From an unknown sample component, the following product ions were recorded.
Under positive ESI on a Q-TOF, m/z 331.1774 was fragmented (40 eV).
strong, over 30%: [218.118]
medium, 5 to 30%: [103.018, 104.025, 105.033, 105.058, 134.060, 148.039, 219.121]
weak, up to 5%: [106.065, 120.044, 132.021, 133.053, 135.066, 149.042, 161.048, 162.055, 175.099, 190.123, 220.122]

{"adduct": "[M+H]+", "formula": "C17H22N4O3", "groups": "amide; benzene ring", "smiles": "C(C)(C)(C)CNC(=O)c1ccc(C(=O)NCCc2ncon2)cc1"}
